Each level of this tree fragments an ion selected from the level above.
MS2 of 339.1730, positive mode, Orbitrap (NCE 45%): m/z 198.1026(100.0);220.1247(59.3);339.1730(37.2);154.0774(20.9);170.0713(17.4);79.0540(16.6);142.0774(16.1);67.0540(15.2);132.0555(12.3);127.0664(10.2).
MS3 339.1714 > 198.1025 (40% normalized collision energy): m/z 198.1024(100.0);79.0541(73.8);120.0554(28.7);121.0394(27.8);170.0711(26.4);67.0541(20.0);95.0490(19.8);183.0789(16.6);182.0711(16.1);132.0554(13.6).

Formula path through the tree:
C18H20FN6+ -(C6H8FN3)-> C12H12N3+
How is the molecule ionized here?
[M+H]+
Which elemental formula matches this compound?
C18H19FN6
Identify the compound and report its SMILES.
CCc1ncnc(N2CCC3CN(c4ccc(C#N)cn4)CC32)c1F
